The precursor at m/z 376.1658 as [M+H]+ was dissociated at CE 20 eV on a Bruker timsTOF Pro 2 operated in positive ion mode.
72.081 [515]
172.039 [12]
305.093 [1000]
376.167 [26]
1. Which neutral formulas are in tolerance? C22H21N3O3 (+0.6 ppm), C11H26FN5O6S (-0.7 ppm), C15H29F3NO2PS (-6.3 ppm), C14H28F2NO6P (-9.9 ppm); 83 CHNOPSFCl formulas within 10 ppm
2. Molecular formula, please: C22H21N3O3
3. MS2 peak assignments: 305.093 C18H13N2O3+; 72.081 C4H10N+
4. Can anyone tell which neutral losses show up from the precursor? C4H9N (pyrrolidine) to 305.093
5. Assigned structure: Cc1cccc(NC(=O)c2ccc(-c3cnco3)cc2)c1C(=O)N1CCCC1
